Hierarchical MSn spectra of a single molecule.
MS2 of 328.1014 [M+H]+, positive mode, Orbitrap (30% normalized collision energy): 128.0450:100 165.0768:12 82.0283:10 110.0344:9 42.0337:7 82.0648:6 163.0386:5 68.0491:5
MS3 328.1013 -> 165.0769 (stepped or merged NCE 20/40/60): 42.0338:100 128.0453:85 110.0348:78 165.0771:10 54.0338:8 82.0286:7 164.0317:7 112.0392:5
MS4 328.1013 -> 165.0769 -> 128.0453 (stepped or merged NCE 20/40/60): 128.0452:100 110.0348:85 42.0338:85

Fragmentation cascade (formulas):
C13H13F3N5O2+ -(C6H4F3NO)-> C7H9N4O+
FORMULA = C13H12F3N5O2
SMILES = Cn1cc(C(=O)N2CC(Oc3ccnc(C(F)(F)F)c3)C2)nn1
